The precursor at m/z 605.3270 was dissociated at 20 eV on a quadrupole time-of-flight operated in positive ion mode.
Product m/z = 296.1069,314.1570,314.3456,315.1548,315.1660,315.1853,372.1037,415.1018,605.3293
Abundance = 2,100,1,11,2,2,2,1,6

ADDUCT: [2M+Na]+
FORMULA: C14H21N5O2
